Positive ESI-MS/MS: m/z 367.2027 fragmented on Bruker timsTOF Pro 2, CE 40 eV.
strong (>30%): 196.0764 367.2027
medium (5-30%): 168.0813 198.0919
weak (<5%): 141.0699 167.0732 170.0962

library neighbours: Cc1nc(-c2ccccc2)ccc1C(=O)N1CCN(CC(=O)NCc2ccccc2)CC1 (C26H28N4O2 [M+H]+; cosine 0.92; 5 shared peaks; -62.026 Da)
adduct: [M+H]+
candidate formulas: C19H27FN2O4 (-0.2 ppm), C22H26N2O3 (+3.0 ppm), C20H28F2N2S (+3.5 ppm), C19H28ClFN4 (-8.8 ppm); 49 CHNOPSFCl formulas within 10 ppm
formula: C22H26N2O3
smiles: c1ccc(-c2ccc(C(=O)N3CC(C)OC4(CCOCC4)C3)c(C)n2)cc1
name: 2-methyl-4-(2-methyl-6-phenylpyridine-3-carbonyl)-1,9-dioxa-4-azaspiro[5.5]undecane
